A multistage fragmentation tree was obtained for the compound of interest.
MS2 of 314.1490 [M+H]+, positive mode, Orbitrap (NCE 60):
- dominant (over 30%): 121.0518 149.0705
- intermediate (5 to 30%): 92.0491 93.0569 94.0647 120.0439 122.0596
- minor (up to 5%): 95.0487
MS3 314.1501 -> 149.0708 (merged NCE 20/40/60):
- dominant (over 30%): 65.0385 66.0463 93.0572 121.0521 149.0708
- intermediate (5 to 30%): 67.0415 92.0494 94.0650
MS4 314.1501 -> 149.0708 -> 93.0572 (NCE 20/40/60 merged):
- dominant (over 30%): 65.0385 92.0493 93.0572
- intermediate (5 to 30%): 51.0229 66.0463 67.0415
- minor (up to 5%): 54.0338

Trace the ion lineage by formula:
C17H20N3O3+ -(C9H11NO2)-> C8H9N2O+ -(C2H2NO)-> C6H7N+
Question: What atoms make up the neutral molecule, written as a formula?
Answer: C17H19N3O3
Question: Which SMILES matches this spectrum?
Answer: COc1ccc(NC(=O)Cn2nc(C3CC3)ccc2=O)c(C)c1
